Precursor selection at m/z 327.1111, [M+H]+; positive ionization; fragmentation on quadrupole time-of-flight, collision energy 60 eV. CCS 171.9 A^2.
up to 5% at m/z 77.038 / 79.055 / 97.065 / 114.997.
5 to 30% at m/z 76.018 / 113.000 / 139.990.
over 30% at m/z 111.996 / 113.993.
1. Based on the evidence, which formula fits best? C15H19ClN2O4
2. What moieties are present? carboxylic acid; amide; pyridine; aryl chloride
3. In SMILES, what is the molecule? C(=O)(O)C1(NC(=O)c2ccc(Cl)cn2)CC(OCC)C1(C)C
